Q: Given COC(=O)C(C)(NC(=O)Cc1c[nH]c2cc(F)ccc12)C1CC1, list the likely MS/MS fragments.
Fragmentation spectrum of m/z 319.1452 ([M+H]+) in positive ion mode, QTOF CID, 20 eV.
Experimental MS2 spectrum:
mz,intensity
71.050,10
84.081,36
95.050,11
112.076,10
127.076,85
144.103,36
148.056,100
176.051,10
193.078,40
205.078,4
214.103,4
242.098,11
259.125,54
274.125,4
287.121,3
319.146,41
CCS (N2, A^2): 169.8
